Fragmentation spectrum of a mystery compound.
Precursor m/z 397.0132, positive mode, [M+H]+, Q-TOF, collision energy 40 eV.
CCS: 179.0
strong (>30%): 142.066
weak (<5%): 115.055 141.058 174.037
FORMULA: C18H13BrN4S
SMILES: c1ccc(Br)c(-c2nnc(SCc3cccc4cccnc34)[nH]2)c1
